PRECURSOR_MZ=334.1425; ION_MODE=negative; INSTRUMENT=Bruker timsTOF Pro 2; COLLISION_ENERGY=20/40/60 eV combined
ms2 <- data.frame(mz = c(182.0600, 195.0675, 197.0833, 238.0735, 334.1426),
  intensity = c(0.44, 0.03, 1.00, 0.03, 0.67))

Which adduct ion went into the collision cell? [M-H]-
Which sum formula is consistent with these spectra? C17H17N7O
Assign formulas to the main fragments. 197.0833 C11H9N4-
Resolved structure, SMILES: Cn1cncc1CC(=O)Nc1n[nH]c2c1c(-c1ccccc1)nn2C
Compound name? 2-(1-methyl-1H-imidazol-5-yl)-N-{6-methyl-4-phenyl-1H,6H-[1,2]diazolo[3,4-c]pyrazol-3-yl}acetamide
